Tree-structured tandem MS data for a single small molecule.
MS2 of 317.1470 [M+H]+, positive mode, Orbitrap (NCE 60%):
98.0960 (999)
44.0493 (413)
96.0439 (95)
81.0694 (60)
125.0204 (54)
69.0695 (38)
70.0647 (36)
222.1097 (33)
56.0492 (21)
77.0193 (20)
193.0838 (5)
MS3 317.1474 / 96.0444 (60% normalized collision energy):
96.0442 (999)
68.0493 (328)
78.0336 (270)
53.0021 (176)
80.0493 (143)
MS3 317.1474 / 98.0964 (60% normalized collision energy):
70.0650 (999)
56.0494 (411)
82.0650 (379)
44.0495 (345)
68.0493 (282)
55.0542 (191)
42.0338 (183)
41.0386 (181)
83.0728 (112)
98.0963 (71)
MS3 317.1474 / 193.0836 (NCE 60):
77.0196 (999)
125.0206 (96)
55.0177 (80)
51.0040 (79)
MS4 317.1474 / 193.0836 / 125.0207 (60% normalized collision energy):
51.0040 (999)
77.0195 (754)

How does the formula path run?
C15H20F3N2O2+, minus C10H14F3NO gives C5H6NO+
C15H20F3N2O2+, minus C9H8F3NO2 gives C6H12N+
C15H20F3N2O2+, minus C6H8N2O gives C9H12F3O+, minus C5H8 gives C4H4F3O+
Elemental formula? C15H19F3N2O2. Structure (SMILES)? O=C(CCC(F)(F)F)N1CCCC(COc2ccncc2)C1.
